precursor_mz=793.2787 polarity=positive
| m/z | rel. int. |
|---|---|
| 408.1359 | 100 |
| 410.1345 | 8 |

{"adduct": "[2M+Na]+", "formula": "C20H23N3O3S", "instrument": "Bruker timsTOF Pro 2", "collision_energy": "40 eV", "ccs": "277.0"}
